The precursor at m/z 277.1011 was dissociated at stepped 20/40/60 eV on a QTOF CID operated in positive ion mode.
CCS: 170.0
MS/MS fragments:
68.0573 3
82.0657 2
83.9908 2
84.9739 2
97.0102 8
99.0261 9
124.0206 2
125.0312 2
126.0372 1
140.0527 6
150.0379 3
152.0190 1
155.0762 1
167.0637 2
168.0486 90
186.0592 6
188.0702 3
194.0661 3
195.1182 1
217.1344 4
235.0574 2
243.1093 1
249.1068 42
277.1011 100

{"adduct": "[M+H-NH3]+", "formula": "C14H19N3O2S", "precursor_ion": "C14H17N2O2S+", "smiles": "C1C2CN(C(=O)c3csc(CC(C)C)n3)C1(C(N)=O)C2"}
